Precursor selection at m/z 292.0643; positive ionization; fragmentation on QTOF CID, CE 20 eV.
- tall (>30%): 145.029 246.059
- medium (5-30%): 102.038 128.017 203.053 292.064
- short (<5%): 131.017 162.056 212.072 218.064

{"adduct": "[M+H]+", "neutral_mass": "291.0565", "precursor_ion": "C14H14NO4S+", "fragments": "246.059 C13H12NO2S+; 145.029 C9H5O2+; 128.017 C5H6NOS+; 102.038 C4H8NS+", "neutral_losses": "CH2O2 (formic acid (or H2O + CO)) to 246.059", "formula": "C14H13NO4S", "rdbe": "9", "groups": "carboxylic acid, amide, thioether, benzene ring, furan", "smiles": "O=C(NC1(C(=O)O)CCSC1)c1cc2ccccc2o1"}
